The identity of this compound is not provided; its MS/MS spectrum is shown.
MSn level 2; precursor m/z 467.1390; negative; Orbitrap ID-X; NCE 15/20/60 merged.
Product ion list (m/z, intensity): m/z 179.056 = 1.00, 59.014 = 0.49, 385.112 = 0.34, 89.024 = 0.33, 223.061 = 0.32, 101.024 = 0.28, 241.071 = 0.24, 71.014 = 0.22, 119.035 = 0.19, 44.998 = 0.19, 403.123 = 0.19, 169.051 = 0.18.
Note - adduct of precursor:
[M+HCOO]-
Candidate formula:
C17H26O12
Which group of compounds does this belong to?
Terpene glycosides
Canonical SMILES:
COC(=O)C1=COC(OC2OC(CO)C(O)C(O)C2O)C2C1(O)CC(O)C2(C)O
Best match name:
Lamiide
